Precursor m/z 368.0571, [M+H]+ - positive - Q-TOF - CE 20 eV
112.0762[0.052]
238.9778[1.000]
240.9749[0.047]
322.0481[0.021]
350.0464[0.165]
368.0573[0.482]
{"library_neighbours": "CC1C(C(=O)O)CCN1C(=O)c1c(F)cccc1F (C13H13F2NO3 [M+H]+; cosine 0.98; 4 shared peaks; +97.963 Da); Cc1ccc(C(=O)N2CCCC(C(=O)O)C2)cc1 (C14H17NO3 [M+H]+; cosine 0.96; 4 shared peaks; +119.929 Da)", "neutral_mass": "367.0490", "candidate_formulas": "C16H15Cl2N3O3 (+2.1 ppm), C9H17ClF3N5OS2 (-4.6 ppm), C12H19ClN3O4PS (-6.6 ppm); 142 CHNOPSFCl formulas within 10 ppm", "formula": "C16H15Cl2N3O3", "name": "1-[1-(2,4-dichlorophenyl)-1H-pyrazole-4-carbonyl]piperidine-3-carboxylic acid", "smiles": "O=C(O)C1CCCN(C(=O)c2cnn(-c3ccc(Cl)cc3Cl)c2)C1"}
